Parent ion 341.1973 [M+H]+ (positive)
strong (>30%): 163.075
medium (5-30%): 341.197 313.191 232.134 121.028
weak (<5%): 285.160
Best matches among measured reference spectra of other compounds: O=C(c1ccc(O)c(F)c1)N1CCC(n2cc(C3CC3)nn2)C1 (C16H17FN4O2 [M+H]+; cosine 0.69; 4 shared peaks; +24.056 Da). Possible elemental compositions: C19H24N4O2 (+0.3 ppm), C11H26ClFN8O (-0.6 ppm), C19H32OS2 (+1.7 ppm); 19 CHNOPSFCl formulas within 5 ppm. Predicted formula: C19H24N4O2. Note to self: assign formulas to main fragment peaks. 232.134 C14H18NO2+, 163.075 C10H11O2+, 121.028 C7H5O2+. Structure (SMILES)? CC(C)Oc1ccc(C(=O)N2CCC(n3cc(C4CC4)nn3)C2)cc1. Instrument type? Orbitrap ID-X. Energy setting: NCE 15.
